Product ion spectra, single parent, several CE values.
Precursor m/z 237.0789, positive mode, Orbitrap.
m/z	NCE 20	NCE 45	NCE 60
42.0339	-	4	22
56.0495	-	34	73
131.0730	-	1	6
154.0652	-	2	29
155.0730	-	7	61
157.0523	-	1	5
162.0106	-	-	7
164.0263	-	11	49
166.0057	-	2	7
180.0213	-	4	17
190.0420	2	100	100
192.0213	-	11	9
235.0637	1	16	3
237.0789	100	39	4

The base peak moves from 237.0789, C12H14ClN2O+, at the lowest energy to 190.0420, C11H9ClN+, at the highest.
1. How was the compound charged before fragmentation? [M+H]+
2. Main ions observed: 192.0213 C10H7ClNO+; 190.0420 C11H9ClN+; 180.0213 C9H7ClNO+; 164.0263 C9H7ClN+; 155.0730 C11H9N+; 154.0652 C11H8N+; 56.0495 C3H6N+; 42.0339 C2H4N+
3. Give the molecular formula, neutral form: C12H13ClN2O
4. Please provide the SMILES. N1C(=O)C2(CCNCC2)c2ccc(Cl)cc21
